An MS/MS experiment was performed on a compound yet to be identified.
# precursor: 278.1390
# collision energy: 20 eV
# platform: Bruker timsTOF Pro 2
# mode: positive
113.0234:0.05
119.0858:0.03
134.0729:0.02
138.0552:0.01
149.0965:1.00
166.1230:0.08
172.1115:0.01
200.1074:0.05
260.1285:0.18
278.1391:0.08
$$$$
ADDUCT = [M+H]+
NEUTRAL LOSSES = H2O (water) to 260.1285
FORMULA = C15H19NO4
GROUPS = carboxylic acid, amide, methoxy, benzene ring
SMILES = COc1ccc(C)cc1CCNC(=O)C1CC1C(=O)O
